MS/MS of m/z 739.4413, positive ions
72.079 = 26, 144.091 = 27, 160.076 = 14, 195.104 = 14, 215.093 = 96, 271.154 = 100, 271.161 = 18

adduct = [2M+H]+
formula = C20H27N5O2
fragments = 271.154 C15H19N4O+, 215.093 C11H11N4O+, 160.076 C10H10NO+
rdbe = 10
smiles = n1(C(C)(C)C)cc(C(=O)NC(Cc2ccccc2)C(=O)N2CCCC2)nn1
instrument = Bruker timsTOF Pro 2
collision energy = 60 eV
ccs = 256.2
